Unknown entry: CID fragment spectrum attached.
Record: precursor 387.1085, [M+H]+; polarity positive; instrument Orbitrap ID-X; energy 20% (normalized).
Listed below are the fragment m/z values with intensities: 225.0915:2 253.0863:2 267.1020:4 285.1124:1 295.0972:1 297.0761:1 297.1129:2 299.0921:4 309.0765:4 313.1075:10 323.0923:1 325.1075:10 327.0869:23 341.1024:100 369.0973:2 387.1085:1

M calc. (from [M+H]+): 387.1085 - 1.0073 = 386.1012 Da
Neutral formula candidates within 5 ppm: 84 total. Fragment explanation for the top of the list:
C13H18N6O6S +1.0 ppm, 97%
C17H18F3N2O3P +1.3 ppm, 97%
C12H20ClFN4O7 +2.0 ppm, 99%
C11H20FN4O8P +2.4 ppm, 100%
C20H18O8 +2.7 ppm, 100%
Rather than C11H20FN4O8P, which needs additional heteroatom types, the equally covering C20H18O8 is selected (+2.7 ppm, RDBE 12).
Which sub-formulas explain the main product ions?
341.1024 C19H17O6+, loss of formic acid (or H2O + CO) (CH2O2)
327.0869 C18H15O6+, loss of C2H4O2
325.1075 C19H17O5+, loss of CH2O3
313.1075 C18H17O5+, loss of C2H2O3
309.0765 C18H13O5+, loss of C2H6O3
299.0921 C17H15O5+, loss of C3H4O3
267.1020 C17H15O3+, loss of C3H4O5
Fragments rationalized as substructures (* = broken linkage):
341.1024 *C(=CC(=O)CC(*)OC)c1cc(O)c(-c2ccc(O)cc2)c(O)c1OC
299.0921 *CC(=O)C=C(*)c1cc(O)c(-c2ccc(O)cc2)c(O)c1OC
Final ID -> COc1c(C2=CC(=O)CC(OC)C(=O)O2)cc(O)c(-c2ccc(O)cc2)c1O | C20H18O8
